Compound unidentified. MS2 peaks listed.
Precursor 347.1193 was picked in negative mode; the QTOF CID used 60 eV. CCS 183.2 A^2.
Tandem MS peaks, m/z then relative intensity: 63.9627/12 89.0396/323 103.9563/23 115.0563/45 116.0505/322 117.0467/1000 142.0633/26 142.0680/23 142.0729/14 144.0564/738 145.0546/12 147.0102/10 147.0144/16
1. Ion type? [M-H]-
2. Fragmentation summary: 144.0564 C8H6N3-
3. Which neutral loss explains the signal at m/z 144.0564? C8H13NO3S
4. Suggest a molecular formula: C16H20N4O3S
5. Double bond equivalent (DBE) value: 9
6. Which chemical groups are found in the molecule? amide, benzene ring
7. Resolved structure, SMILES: CC(C)S(=O)(=O)CC(=O)N1CC(n2cc(-c3ccccc3)nn2)C1
